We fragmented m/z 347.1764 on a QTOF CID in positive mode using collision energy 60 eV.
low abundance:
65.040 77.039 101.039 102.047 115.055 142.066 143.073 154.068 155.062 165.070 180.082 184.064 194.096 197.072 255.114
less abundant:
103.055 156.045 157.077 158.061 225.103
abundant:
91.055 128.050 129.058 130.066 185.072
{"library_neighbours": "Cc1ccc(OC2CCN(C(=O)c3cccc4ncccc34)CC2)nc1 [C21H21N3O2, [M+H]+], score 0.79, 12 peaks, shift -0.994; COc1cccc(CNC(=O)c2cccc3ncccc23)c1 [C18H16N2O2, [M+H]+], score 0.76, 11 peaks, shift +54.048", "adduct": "[M+H]+", "formula": "C22H22N2O2", "precursor_ion": "C22H23N2O2+", "diagnostic_ions": "91.055 = benzyl/tropylium; 77.039 = phenyl", "smiles": "O=C(c1cncc2ccccc12)N1CCC(COCc2ccccc2)C1"}
